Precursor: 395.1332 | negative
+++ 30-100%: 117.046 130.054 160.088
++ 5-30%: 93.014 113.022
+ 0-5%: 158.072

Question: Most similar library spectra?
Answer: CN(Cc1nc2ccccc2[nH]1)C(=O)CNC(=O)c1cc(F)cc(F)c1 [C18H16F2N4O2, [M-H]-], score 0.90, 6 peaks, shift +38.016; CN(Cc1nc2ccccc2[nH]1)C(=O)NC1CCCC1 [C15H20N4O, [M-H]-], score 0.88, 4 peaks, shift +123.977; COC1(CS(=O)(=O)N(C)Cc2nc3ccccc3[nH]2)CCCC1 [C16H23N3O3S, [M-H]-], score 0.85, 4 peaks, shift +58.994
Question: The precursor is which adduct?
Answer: [M-H]-
Question: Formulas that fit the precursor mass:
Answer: C21H18F2N4O2 (+1.8 ppm), C14H25ClN4O7 (-1.8 ppm), C17H24ClF3N2O3 (-5.8 ppm); 151 CHNOPSFCl formulas within 10 ppm
Question: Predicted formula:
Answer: C21H18F2N4O2
Question: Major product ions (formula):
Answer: 160.088 C9H10N3-, 130.054 C8H6N2-, 117.046 C7H5N2-, 113.022 C6H3F2-, 93.014 C6H2F-
Question: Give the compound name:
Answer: N-[(1H-1,3-benzodiazol-2-yl)methyl]-3-[5-(2,6-difluorophenyl)-1,3-oxazol-2-yl]-N-methylpropanamide
Question: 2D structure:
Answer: CN(Cc1nc2ccccc2[nH]1)C(=O)CCc1ncc(-c2c(F)cccc2F)o1
Question: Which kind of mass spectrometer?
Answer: Bruker timsTOF Pro 2
Question: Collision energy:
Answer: 60 eV
Question: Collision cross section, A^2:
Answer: 190.1
